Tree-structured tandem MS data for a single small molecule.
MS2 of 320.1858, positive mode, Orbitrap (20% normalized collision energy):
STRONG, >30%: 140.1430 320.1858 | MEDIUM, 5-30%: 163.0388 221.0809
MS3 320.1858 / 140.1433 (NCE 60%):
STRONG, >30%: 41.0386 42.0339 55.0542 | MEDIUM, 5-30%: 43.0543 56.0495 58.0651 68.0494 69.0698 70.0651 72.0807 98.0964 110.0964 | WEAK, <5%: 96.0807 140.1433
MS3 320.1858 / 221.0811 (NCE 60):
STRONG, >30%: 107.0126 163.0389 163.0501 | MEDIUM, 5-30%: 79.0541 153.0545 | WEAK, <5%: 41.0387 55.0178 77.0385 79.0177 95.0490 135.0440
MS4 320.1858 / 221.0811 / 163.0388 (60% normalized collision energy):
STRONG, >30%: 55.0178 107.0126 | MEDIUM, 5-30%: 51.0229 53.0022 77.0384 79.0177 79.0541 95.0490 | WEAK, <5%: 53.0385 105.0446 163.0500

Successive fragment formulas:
C18H26NO4+, minus C9H8O4 gives C9H18N+
C18H26NO4+, minus C6H13N gives C12H13O4+, minus C3H6O gives C9H7O3+
Which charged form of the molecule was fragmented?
[M+H]+
Elemental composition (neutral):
C18H25NO4
Structural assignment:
CC1CCN(CC(C)OC(=O)c2ccc3c(c2)OCCO3)CC1
